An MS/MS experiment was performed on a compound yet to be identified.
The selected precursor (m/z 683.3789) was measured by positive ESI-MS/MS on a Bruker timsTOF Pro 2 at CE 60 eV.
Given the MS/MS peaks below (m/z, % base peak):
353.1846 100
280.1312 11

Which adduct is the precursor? [2M+Na]+. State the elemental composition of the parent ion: C38H52N4NaO6+. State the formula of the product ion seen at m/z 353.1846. C19H26N2NaO3+. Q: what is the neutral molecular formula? C19H26N2O3. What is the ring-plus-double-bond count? 8. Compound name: 2-[3-hydroxy-1-(5-phenylpent-4-enoyl)piperidin-3-yl]-N-methylacetamide. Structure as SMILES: C(C(=O)NC)C1(O)CCCN(C(=O)CCC=Cc2ccccc2)C1.
